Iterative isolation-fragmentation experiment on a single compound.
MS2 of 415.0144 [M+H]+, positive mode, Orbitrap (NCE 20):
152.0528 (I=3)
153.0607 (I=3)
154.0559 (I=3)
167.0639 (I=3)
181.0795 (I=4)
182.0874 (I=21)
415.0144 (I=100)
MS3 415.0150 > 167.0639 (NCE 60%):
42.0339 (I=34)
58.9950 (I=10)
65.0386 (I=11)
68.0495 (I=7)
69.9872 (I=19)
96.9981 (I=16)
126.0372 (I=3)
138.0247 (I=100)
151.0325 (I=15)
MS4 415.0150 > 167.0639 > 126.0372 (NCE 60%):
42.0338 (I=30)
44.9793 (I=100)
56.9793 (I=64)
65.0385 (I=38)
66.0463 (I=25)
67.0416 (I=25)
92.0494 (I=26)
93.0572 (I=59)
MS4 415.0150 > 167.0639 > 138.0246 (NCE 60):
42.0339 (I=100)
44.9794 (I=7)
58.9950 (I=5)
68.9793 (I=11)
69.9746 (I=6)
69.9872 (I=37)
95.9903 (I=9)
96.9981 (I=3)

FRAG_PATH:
C16H20BrN2O2S2+ -(C8H9BrO2S)-> C8H11N2S+ -(C2H3N)-> C6H8NS+
C16H20BrN2O2S2+ -(C8H9BrO2S)-> C8H11N2S+ -(C2H5)-> C6H6N2S+
1. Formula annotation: C16H19BrN2O2S2
2. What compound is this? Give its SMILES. Cc1nc2c(s1)C(N(C)S(=O)(=O)c1cc(C)ccc1Br)CCC2
